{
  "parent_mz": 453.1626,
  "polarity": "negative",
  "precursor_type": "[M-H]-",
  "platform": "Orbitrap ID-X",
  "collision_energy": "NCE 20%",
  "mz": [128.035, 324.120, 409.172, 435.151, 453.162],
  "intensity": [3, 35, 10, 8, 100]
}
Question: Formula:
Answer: C20H22N8O5
Question: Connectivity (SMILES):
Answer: CN(Cc1cnc2nc(N)nc(N)c2n1)c1ccc(C(=O)NC(CCC(=O)O)C(=O)O)cc1
Question: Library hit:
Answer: methotrexate
